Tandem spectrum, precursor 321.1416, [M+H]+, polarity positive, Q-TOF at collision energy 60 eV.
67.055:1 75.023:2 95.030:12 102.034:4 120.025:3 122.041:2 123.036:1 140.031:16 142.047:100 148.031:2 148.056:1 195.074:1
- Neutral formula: C17H18F2N2O2
- What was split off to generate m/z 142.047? C10H13NO2
- Can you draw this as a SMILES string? O=C(CC1C=CCC1)NC1CCN(c2c(F)cccc2F)C1=O
